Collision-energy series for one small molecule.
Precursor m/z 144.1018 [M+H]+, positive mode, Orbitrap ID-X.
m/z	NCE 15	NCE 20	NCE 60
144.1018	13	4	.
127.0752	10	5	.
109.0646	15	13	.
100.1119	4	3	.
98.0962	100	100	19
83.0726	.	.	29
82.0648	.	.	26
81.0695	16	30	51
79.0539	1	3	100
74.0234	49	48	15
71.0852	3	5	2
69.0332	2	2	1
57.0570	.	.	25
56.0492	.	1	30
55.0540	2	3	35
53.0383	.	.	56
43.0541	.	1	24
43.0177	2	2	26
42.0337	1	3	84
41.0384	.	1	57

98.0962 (C6H12N+) is most intense at low collision energy but is overtaken by 79.0539 (C6H7+) at high collision energy.
- Empirical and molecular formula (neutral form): C7H13NO2
- Which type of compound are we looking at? Organic acids and derivatives / Carboxylic acids and derivatives
- Record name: C7H13NO2
- Propose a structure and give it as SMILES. CC(C1CC1)C(N)C(=O)O
